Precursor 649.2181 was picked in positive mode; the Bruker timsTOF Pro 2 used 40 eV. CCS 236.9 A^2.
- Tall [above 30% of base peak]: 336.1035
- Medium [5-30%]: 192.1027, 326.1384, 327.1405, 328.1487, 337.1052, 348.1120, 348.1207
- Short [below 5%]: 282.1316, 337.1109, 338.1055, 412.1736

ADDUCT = [2M+Na]+
NEUTRAL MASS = 313.1148
FORMULA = C15H20FNO3S
FRAGMENTS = 336.1035 C15H20FNNaO3S+
SMILES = C1CCCS(=O)(=O)C1CNC(=O)c1c(C)cc(F)cc1C
NAME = N-[(1,1-dioxo-1lambda6-thian-2-yl)methyl]-4-fluoro-2,6-dimethylbenzamide
